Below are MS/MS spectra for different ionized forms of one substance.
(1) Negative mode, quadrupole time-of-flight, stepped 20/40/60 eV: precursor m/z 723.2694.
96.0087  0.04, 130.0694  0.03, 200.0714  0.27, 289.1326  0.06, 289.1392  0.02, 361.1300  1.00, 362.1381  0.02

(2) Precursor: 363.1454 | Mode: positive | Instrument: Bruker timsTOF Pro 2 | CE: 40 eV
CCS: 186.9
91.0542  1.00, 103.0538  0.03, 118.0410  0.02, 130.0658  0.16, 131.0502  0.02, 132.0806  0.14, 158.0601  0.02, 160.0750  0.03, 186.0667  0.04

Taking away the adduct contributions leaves 362.1383 from 723.2694 as [2M-H]-, 362.1381 from 363.1454 as [M+H]+.
Question: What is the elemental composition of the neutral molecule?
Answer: C20H18N4O3
Question: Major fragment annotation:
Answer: from the [M+H]+ precursor, 186.0667 C10H8N3O+; 132.0806 C9H10N+; 130.0658 C9H8N+; 91.0542 C7H7+
Question: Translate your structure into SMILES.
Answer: O=C(O)C1Cc2ccccc2CN1C(=O)c1cn(Cc2ccccc2)nn1
Question: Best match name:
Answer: 2-(1-benzyl-1H-1,2,3-triazole-4-carbonyl)-1,2,3,4-tetrahydroisoquinoline-3-carboxylic acid
